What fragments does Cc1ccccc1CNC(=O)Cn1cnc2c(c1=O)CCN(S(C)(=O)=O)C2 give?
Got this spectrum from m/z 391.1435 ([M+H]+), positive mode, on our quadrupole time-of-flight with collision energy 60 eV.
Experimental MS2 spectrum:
strong (>30%): 162.067 105.071
medium (5-30%): 190.062 134.071 132.057 120.082 107.061 103.055 80.050 79.054 77.039
weak (<5%): 150.066
